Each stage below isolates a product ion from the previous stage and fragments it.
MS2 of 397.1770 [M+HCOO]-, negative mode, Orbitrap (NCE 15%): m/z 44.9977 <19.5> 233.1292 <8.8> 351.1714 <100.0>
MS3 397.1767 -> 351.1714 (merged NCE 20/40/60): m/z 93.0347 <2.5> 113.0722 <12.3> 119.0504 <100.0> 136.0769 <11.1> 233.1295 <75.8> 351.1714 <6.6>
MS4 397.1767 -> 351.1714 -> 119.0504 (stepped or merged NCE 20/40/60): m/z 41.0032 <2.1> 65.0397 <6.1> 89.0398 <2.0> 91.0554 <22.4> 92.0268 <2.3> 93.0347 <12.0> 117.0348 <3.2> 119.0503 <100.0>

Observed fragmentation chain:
C22H25N2O5- -(CH2O2)-> C21H23N2O3- -(C13H16N2O2)-> C8H7O-
1. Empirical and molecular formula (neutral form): C21H24N2O3
2. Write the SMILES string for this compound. CC(NC(=O)C1CCCN1C(=O)Cc1ccccc1)c1cccc(O)c1
